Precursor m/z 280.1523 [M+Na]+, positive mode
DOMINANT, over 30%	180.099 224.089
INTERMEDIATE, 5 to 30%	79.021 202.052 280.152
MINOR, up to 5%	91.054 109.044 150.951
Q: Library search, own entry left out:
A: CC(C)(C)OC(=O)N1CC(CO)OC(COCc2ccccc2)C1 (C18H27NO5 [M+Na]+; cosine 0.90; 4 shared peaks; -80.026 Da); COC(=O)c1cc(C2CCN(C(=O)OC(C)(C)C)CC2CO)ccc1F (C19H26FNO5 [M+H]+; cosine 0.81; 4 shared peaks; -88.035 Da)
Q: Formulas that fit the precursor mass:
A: C13H23NO4 (+1.4 ppm), C14H19N5 (-3.8 ppm)
Q: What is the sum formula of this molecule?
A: C13H23NO4
Q: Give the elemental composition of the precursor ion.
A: C13H23NNaO4+
Q: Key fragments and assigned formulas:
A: 224.089 C9H15NNaO4+; 180.099 C8H15NNaO2+
Q: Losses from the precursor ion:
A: C4H8 (butene) to 224.089, C5H8O2 (a Boc group, as isobutene + CO2) to 180.099
Q: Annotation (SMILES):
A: CCOC(=O)C1CCCN(C(=O)OC(C)(C)C)C1
Q: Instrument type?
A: Orbitrap ID-X
Q: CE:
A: merged NCE 20/30/60
